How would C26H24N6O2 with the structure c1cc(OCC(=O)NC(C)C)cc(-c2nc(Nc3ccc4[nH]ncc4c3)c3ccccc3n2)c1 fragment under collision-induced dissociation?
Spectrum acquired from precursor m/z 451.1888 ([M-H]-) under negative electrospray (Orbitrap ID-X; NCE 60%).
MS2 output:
118.0296/5% (C7H4NO-)
205.0639/6% (C13H7N3-)
260.0821/3% (C16H10N3O-)
320.0922/4%
324.1113/7%
348.0877/24%
350.1035/100% (C21H12N5O-)
351.1112/86%
352.1191/21% (C21H14N5O-)
